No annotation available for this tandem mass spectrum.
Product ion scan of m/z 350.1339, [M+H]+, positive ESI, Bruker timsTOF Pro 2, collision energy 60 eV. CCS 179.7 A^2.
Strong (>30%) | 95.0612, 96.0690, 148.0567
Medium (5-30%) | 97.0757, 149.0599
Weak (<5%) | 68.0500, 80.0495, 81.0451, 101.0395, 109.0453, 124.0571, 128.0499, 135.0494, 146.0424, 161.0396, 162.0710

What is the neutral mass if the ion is [M+H]+? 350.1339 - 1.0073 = 349.1266 Da.
10 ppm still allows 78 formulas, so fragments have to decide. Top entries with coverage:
C8H22F2N7O2PS +1.4 ppm, 100%
C17H20FN3O2S +1.7 ppm, 100%
C12H15F4N7O -2.3 ppm, 100%
C14H19ClF3N5 -4.3 ppm, 99%
Product-ion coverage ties C17H20FN3O2S with C12H15F4N7O; formula assigned as C17H20FN3O2S (+1.7 ppm, RDBE 9).
Working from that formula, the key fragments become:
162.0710 C10H9FN+, loss of C7H12N2O2S
148.0567 C9H7FN+, loss of C8H14N2O2S
96.0690 C5H8N2+, loss of C12H13FNO2S
81.0451 C4H5N2+, loss of C13H16FNO2S
Substructure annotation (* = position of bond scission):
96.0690 *c1cnn(C)c1C
Confirmed: Cc1c(S(=O)(=O)N2CC3(CCCC3)c3c(F)cccc32)cnn1C (C17H20FN3O2S).
